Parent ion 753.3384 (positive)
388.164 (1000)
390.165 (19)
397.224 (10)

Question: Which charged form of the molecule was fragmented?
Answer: [2M+Na]+
Question: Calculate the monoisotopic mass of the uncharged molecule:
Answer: 365.1739
Question: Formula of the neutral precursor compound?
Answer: C21H23N3O3
Question: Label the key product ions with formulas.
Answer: 388.164 C21H23N3NaO3+
Question: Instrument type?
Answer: Bruker timsTOF Pro 2
Question: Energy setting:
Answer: 40 eV
Question: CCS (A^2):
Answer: 275.0
